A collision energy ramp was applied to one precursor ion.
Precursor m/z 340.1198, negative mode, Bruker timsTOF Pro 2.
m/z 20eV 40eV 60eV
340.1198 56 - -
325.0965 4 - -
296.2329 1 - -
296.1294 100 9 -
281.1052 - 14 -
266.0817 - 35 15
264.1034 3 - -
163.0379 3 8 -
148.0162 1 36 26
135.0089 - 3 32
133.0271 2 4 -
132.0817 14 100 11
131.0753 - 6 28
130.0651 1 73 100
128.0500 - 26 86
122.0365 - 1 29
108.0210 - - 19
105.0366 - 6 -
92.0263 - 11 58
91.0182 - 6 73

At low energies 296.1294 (C18H18NO3-) dominates the spectrum; 130.0651 (C9H8N-) does so at high energies.
Ion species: [M-H]-. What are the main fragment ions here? 296.1294 C18H18NO3-, 281.1052 C17H15NO3-, 266.0817 C16H12NO3-, 148.0162 C8H4O3-, 132.0817 C9H10N-, 131.0753 C9H9N-, 130.0651 C9H8N-, 128.0500 C9H6N-. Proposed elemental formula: C19H19NO5. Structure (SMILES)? COc1cccc(C(=O)N2CCCc3c(C(=O)O)cccc32)c1OC.
